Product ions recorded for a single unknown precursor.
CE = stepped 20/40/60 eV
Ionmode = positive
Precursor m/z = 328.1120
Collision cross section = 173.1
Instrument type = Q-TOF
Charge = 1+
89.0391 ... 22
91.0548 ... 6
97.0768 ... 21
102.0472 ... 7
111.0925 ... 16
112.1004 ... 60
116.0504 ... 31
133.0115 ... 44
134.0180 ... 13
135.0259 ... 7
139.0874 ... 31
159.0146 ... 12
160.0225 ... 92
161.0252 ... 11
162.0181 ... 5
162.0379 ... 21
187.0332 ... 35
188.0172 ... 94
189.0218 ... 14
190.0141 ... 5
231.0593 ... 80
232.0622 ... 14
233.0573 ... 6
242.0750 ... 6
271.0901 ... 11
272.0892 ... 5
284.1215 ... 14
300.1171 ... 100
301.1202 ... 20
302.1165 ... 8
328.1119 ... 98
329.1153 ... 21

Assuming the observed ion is [M+H]+, M is 328.1120 - 1.0073 = 327.1047 Da.
57 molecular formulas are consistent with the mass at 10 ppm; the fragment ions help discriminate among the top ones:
C11H16F3N3O5 +1.6 ppm, 86%
C14H18FN3O3S -1.7 ppm, 92%
C17H17N3O2S +1.8 ppm, 93%
C14H15F2N3O4 +5.1 ppm, 92%
C10H14FN9OS +6.5 ppm, 92%
Going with C17H17N3O2S here - most fragments fit it, +1.8 ppm off, RDBE 11.
Given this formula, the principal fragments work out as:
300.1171 C16H18N3OS+, loss of carbon monoxide (CO)
231.0593 C12H11N2OS+, loss of C5H7NO
188.0172 C10H6NOS+, loss of C7H12N2O
187.0332 C10H7N2S+, loss of C7H11NO2
162.0379 C9H8NS+, loss of C8H10N2O2
160.0225 C9H6NS+, loss of C8H12N2O2
139.0874 C7H11N2O+, loss of C10H7NOS
112.1004 C6H12N2+, loss of C11H6NO2S
97.0768 C5H9N2+, loss of C12H9NO2S
Fragment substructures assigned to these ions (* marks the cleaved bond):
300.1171 *CN(CCN(*)C1CC1)C(=O)c1nc(-c2ccccc2)cs1
188.0172 *C(=O)c1nc(-c2ccccc2)cs1
162.0379 *c1nc(-c2ccccc2)cs1
160.0225 *c1nc(-c2ccccc2)cs1
Assigned: 1-cyclopropyl-4-(4-phenyl-1,3-thiazole-2-carbonyl)piperazin-2-one / C17H17N3O2S / c1cccc(-c2csc(C(=O)N3CCN(C4CC4)C(=O)C3)n2)c1
